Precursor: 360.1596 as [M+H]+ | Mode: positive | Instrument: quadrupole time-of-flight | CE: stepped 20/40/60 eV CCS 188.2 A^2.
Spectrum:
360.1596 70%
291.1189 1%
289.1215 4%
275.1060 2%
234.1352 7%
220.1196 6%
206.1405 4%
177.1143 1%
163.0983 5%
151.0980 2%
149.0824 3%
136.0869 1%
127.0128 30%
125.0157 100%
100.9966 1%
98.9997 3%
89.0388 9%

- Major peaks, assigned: 289.1215 C15H18ClN4+, 234.1352 C11H16N5O+, 220.1196 C10H14N5O+, 206.1405 C10H16N5+, 163.0983 C8H11N4+, 149.0824 C7H9N4+, 125.0157 C7H6Cl+, 89.0388 C7H5+
- Going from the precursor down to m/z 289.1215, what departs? C3H5NO
- Deduce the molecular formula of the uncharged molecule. C18H22ClN5O
- Can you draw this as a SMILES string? CCN(Cc1ccccc1Cl)c1cc(N2CCN(C)C(=O)C2)ncn1
